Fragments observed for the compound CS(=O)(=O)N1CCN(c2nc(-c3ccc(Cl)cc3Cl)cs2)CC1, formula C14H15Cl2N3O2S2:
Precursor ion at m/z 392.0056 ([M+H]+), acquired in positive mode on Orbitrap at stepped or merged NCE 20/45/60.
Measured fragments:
125.0233;15%
153.0546;24%
154.0580;15%
201.9406;8%
229.9592;35% (C9H6Cl2NS+)
243.9622;80%
244.9701;100% (C9H7Cl2N2S+)
256.9700;73% (C10H7Cl2N2S+)
257.9778;13%
270.9856;18% (C11H9Cl2N2S+)
392.0053;90% (C14H16Cl2N3O2S2+)
